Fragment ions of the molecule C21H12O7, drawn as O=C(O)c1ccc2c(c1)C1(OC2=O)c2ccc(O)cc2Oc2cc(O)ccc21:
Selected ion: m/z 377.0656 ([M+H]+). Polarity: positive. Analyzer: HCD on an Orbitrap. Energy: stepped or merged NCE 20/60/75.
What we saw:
```
[202.078, 118],
[203.086, 62],
[215.086, 61],
[231.081, 122],
[257.060, 33] C18H9O2+,
[258.068, 84] C18H10O2+,
[259.076, 83] C18H11O2+,
[271.076, 47] C19H11O2+,
[285.055, 36] C19H9O3+,
[286.063, 42] C19H10O3+,
[287.071, 207] C19H11O3+,
[289.086, 58] C19H13O3+,
[315.065, 39] C20H11O4+,
[331.060, 92] C20H11O5+,
[333.076, 98] C20H13O5+,
[377.065, 999] C21H13O7+
```
